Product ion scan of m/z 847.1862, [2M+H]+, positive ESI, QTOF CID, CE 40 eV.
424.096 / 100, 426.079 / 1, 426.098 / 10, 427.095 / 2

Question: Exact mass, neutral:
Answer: 423.0889
Question: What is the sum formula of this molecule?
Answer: C21H17N3O5S
Question: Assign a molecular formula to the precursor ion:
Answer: C42H35N6O10S2+
Question: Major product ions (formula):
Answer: 424.096 C21H18N3O5S+
